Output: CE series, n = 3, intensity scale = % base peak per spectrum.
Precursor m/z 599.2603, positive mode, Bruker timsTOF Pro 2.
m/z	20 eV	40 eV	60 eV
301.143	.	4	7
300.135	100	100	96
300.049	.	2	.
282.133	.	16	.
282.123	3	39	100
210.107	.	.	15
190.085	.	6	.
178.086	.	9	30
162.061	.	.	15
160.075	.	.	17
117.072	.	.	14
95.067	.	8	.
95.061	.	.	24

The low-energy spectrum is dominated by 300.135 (C16H18N3O3+), the high-energy spectrum by 282.123 (C16H16N3O2+).
Which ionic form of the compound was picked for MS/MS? [2M+H]+
Which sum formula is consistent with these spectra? C16H17N3O3
Elucidated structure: Cn1cc(CC(=O)N2CCc3c(cccc3C(=O)O)C2)cn1
